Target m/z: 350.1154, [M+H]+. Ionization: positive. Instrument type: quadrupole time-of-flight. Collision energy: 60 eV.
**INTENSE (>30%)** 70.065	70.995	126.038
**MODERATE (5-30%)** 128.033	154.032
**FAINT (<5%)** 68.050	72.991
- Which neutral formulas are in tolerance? C13H21Cl2N5O2 (+2.6 ppm), C14H18F3N3O2S (+2.7 ppm), C19H16ClN5 (-3.7 ppm); 89 CHNOPSFCl formulas within 10 ppm
- Which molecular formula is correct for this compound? C14H18F3N3O2S
- Elemental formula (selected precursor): C14H19F3N3O2S+
- Assign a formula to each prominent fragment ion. 154.032 C7H8NOS+, 126.038 C6H8NS+, 70.065 C4H8N+
- Which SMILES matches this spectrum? CCc1nc(CC(=O)N2CCCC2C(=O)NCC(F)(F)F)cs1
- Library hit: 1-[2-(2-ethyl-1,3-thiazol-4-yl)acetyl]-N-(2,2,2-trifluoroethyl)pyrrolidine-2-carboxamide
